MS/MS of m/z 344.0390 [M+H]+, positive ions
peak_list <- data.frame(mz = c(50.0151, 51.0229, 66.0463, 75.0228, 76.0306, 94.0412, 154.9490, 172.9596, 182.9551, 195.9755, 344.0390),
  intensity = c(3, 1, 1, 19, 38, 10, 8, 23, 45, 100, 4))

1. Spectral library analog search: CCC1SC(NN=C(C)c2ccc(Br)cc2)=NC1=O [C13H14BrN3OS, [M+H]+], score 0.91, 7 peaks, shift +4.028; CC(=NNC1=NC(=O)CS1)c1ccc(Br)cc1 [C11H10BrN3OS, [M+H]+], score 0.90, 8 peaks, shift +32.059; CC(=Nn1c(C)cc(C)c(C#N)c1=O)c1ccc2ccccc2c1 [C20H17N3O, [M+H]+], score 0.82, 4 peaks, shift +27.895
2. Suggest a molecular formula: C16H14BrN3O
3. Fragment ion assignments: 195.9755 C8H7BrN+; 154.9490 C6H4Br+; 76.0306 C6H4+; 75.0228 C6H3+
4. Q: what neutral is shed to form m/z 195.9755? C8H8N2O
5. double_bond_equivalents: 11
6. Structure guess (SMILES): CC(=Nn1c(C)cc(C)c(C#N)c1=O)c1ccc(Br)cc1
7. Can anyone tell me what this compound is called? 1-{[(1E)-1-(4-bromophenyl)ethylidene]amino}-4,6-dimethyl-2-oxo-1,2-dihydropyridine-3-carbonitrile
8. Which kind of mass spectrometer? Orbitrap ID-X, MSn scans merged into one pseudo-MS2
9. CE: merged NCE 15/20/40/60
